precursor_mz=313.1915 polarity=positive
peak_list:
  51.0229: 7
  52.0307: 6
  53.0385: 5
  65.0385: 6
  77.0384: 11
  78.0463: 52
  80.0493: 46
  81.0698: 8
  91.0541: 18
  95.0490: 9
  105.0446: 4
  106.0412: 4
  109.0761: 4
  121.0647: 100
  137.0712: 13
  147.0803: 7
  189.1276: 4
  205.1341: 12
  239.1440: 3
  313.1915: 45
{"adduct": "[M+H]+", "formula": "C19H24N2O2", "fragments": "137.0712 C7H9N2O+, 121.0647 C8H9O+, 91.0541 C7H7+, 80.0493 C5H6N+, 78.0463 C6H6+", "diagnostic_ions": "91.0541 = benzyl/tropylium; 77.0384 = phenyl", "smiles": "C1CCC(c2ccc(OC)cc2)CN(C(=O)Cn2cccc2)C1", "instrument": "Orbitrap ID-X, MSn scans merged into one pseudo-MS2", "collision_energy": "stepped or merged NCE 20/30/40/60"}
